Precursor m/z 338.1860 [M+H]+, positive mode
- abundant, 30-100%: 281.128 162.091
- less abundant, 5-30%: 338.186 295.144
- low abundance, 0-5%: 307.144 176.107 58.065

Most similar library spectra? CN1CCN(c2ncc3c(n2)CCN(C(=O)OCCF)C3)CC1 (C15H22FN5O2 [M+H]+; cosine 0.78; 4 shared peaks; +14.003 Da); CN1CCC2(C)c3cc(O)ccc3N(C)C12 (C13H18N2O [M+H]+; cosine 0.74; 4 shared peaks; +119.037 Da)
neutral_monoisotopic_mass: 337.1790
Which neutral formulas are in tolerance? C20H23N3O2 (-0.9 ppm), C11H25FN7O2P (-1.2 ppm), C15H26F3N3S (-3.6 ppm), C14H29Cl2N5 (-3.8 ppm); 14 CHNOPSFCl formulas within 5 ppm
What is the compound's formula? C20H23N3O2
Which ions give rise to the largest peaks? 295.144 C18H19N2O2+; 281.128 C17H17N2O2+; 176.107 C11H14NO+; 162.091 C10H12NO+
Functional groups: tertiary amine; aniline nitrogen; carbamate; benzene ring; pyrrolidine
Known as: Phenserine
Which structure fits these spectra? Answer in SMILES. CN1CCC2(C)c3cc(OC(=O)Nc4ccccc4)ccc3N(C)C12
Instrument: Orbitrap ID-X
Which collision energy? NCE 15%
